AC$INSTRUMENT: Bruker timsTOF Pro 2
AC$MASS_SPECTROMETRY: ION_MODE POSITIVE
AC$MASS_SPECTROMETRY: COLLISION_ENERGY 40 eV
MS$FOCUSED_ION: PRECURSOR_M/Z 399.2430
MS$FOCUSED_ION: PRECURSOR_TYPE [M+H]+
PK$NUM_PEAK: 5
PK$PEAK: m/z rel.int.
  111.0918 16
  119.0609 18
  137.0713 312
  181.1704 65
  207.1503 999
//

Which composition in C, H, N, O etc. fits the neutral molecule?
C19H34N4O3S
Any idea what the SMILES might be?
CC(C)CCn1ncc(C(=O)NCC2CCN(S(C)(=O)=O)CC2)c1C(C)C
